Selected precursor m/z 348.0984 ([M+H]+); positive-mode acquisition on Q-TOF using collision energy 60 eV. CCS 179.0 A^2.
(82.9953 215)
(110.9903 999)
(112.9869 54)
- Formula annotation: C17H15F2N3OS
- Which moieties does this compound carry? amide; aniline nitrogen; nitrile; benzene ring; thiophene; aryl fluoride
- 2D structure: N#Cc1cc(F)c(N2CCCN(C(=O)c3ccsc3)CC2)c(F)c1
